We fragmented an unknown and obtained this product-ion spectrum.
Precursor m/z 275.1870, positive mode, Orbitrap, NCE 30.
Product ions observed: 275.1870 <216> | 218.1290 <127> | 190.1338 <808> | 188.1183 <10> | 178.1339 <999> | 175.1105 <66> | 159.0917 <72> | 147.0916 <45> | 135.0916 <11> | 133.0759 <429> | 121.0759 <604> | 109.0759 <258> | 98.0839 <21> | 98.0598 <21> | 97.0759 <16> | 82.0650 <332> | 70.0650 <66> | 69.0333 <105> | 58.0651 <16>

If [M+H]+ is correct, the neutral compound is 275.1870 - 1.0073 = 274.1797 Da.
Formula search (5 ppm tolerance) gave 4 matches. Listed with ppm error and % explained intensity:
C15H22N4O +1.3 ppm, 100%
C12H23FN4O2 -2.8 ppm, 21%
C15H30S2 +3.0 ppm, 0%
C13H27N2O2P -4.7 ppm, 21%
The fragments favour C15H22N4O (+1.3 ppm; RDBE 7).
Taking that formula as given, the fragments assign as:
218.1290 C12H16N3O+, loss of C3H7N
190.1338 C11H16N3+, loss of C4H7NO
178.1339 C10H16N3+, loss of C5H7NO
159.0917 C10H11N2+, loss of C5H12N2O
133.0759 C8H9N2+, loss of C7H14N2O
121.0759 C7H9N2+, loss of C8H14N2O
109.0759 C6H9N2+, loss of C9H14N2O
82.0650 C5H8N+, loss of C10H15N3O
69.0333 C4H5O+, loss of C11H18N4
Spectrum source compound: CN1CCN(c2ncccc2CNC(=O)C2CC2)CC1, C15H22N4O.
